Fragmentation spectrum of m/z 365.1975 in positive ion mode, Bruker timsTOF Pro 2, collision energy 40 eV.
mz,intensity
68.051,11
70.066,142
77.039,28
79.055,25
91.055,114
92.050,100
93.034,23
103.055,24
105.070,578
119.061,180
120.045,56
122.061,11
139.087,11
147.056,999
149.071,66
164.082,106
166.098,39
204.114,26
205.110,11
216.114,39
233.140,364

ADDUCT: [M+H]+
FORMULA: C21H24N4O2
SMILES: c1cccc(CCC(=O)N2CCC(NC(=O)c3cncnc3C3CC3)C2)c1
